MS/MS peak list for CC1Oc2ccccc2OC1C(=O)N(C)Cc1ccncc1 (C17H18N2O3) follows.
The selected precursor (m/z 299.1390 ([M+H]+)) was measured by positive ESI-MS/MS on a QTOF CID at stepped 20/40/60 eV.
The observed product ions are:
pico m/z 80.050, int. 27;
pico m/z 93.058, int. 12;
pico m/z 107.061, int. 13;
pico m/z 121.077, int. 16;
pico m/z 123.092, int. 7;
pico m/z 191.119, int. 54;
pico m/z 299.139, int. 100
CCS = 165.8
